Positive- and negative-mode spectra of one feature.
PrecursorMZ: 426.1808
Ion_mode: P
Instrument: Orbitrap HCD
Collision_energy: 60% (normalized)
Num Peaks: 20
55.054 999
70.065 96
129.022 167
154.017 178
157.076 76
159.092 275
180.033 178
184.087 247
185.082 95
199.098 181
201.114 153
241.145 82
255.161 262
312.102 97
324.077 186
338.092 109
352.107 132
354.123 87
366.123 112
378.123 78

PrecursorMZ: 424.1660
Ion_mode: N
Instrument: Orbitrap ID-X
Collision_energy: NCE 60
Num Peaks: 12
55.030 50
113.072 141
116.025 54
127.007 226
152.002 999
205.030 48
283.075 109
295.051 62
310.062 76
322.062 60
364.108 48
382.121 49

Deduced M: 425.1735 from 426.1808 as [M+H]+, 425.1733 from 424.1660 as [M-H]-.
{"formula": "C21H24ClN7O", "fragments": "from the [M-H]- precursor, 364.108 C18H15ClN7-; 322.062 C15H9ClN7-; 310.062 C14H9ClN7-; 295.051 C14H8ClN6-; 127.007 C5H4ClN2-", "name": "Vps34-IN-1", "smiles": "CC(C)(O)CNc1ncc(-c2ccnc(Nc3ccnc(Cl)c3)n2)c(CC2CC2)n1"}
